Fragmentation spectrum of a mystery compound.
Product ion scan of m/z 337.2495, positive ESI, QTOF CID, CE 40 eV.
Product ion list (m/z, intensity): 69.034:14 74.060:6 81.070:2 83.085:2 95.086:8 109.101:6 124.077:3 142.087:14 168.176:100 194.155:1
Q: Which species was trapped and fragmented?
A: [M+H]+
Q: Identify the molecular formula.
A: C19H32N2O3
Q: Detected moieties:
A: amide, alcohol, piperidine
Q: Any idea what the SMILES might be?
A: CC(O)C(NC(=O)C1CC1)C(=O)N1CCCC2(CCCCCC2)C1
